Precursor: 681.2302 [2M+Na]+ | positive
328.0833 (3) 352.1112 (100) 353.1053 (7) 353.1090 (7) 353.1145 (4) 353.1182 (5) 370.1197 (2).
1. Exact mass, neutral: 329.1198
2. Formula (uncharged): C17H19N3O2S
3. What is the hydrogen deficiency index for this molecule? 10
4. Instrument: Bruker timsTOF Pro 2
5. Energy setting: 60 eV
6. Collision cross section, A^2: 265.4
